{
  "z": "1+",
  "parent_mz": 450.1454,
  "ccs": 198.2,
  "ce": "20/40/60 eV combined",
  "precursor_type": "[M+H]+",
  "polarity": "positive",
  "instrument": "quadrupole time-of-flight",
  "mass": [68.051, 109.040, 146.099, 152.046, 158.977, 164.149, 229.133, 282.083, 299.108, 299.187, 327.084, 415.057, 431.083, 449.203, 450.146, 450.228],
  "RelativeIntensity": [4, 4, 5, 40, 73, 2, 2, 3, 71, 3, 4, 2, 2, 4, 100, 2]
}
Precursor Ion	C21H26Cl2N5O2+
Formula	C21H25Cl2N5O2
Groups	tertiary amine, urea, benzene ring, piperidine, pyrrolidine, pyrimidine, aryl chloride
Smiles	Clc1ccc(CN2CCC3(CCCN(C(=O)NCc4nccc(=O)[nH]4)C3)C2)cc1Cl
